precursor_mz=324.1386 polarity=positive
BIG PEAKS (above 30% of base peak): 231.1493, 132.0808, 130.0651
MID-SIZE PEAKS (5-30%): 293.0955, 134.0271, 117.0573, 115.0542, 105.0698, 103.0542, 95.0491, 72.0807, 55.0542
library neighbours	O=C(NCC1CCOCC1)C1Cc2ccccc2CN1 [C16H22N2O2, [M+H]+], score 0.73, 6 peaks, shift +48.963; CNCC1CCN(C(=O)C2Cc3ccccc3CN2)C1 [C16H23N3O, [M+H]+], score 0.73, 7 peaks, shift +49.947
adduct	[M+H]+
formula	C15H21N3O3S
smiles	S(=O)(=O)(NC)N1Cc2ccccc2CC1C(=O)N1CCCC1
instrument	Orbitrap ID-X, MSn scans merged into one pseudo-MS2
collision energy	stepped or merged NCE 15/20/40/60
